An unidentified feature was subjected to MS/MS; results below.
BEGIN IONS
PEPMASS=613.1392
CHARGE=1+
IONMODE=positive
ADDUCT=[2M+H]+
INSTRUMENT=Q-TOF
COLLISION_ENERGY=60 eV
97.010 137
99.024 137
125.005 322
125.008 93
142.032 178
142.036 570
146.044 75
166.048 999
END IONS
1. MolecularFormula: C12H13F3N2O2S
2. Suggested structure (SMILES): Cc1ccc(C(=O)NC2CC(=O)N(CC(F)(F)F)C2)s1
